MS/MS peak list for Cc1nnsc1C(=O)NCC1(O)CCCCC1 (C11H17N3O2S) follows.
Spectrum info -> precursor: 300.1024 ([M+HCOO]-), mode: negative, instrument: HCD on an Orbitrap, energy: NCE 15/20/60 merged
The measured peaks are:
254.0961 100
154.0867 65
70.9955 68
44.9977 4
41.9981 11
